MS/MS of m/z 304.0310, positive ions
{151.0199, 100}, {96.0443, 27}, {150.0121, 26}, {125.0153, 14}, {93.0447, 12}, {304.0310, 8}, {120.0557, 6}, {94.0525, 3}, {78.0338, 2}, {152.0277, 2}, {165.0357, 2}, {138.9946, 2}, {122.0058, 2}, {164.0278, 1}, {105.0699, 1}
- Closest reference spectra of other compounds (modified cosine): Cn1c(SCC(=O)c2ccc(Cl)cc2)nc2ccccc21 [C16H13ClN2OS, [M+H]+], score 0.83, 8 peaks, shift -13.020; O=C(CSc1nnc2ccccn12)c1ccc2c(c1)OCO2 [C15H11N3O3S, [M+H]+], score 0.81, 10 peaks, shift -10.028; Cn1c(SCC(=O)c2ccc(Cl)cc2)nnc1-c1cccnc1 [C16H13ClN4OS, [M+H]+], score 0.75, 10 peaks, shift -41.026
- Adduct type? [M+H]+
- What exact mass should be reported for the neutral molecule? 303.0233
- Give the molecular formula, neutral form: C14H10ClN3OS
- Assigned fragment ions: 151.0199 C6H5N3S+, 150.0121 C6H4N3S+, 125.0153 C7H6Cl+, 120.0557 C6H6N3+
- Indicative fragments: 125.0153 = chlorobenzyl
- Unsaturation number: 11
- Report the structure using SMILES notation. O=C(CSc1nnc2ccccn12)c1ccc(Cl)cc1
- Instrument: Orbitrap ID-X
- Collision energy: 45% (normalized)
